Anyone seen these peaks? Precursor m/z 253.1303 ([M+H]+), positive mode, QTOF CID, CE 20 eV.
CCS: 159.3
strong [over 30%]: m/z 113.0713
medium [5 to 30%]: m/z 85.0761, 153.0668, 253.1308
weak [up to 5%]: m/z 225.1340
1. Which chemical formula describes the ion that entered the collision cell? C11H17N4O3+
2. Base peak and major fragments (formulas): 225.1340 C10H17N4O2+; 153.0668 C7H9N2O2+; 113.0713 C5H9N2O+; 85.0761 C4H9N2+
3. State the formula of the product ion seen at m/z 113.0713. C5H9N2O+
4. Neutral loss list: CO (carbon monoxide) to 225.1340
5. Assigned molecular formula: C11H16N4O3
6. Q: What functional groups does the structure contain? amide, lactam, tertiary amine, piperazine
7. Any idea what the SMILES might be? Cc1cc(NC(=O)CCN2CCNC(=O)C2)no1
